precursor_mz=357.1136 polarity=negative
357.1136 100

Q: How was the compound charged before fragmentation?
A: [M+Cl]-
Q: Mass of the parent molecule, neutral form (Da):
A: 322.1448
Q: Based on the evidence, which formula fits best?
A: C17H23ClN2O2
Q: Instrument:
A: Orbitrap ID-X
Q: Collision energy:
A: NCE 15/20/60 merged
